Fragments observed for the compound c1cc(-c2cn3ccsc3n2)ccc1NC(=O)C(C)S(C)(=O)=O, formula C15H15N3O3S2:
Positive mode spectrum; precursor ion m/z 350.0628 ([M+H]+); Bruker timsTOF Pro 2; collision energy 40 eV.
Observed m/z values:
big peaks [over 30%] | 270.0699 [C14H12N3OS+],215.0517
mid-size peaks [5 to 30%] | 228.0717,227.0640,272.0685
small peaks [up to 5%] | 242.0384 [C12H8N3OS+],217.0506
CCS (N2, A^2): 188.2
